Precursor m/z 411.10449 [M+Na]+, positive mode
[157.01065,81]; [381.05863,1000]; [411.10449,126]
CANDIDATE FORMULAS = C20H19F2N2O2P (+0.1 ppm), C16H24F4O2S2 (-0.3 ppm), C20H20O8 (-1.4 ppm), C15H20F4O7 (+1.9 ppm), C19H24ClF2O2P (-4.6 ppm); 81 CHNOPSFCl formulas within 5 ppm
FORMULA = C20H20O8
FRAGMENTS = 381.05863 C18H14NaO8+
RDBE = 11
CLASS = Carbonyl compounds
SMILES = CC=Cc1occ(C(=O)c2c(OC)cc(OC)cc2C(=O)OC)c(=O)c1OC
NAME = 3-O-methylfunicone
REPORTED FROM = Talaromyces pinophilus
INSTRUMENT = Orbitrap ID-X
COLLISION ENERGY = NCE 45
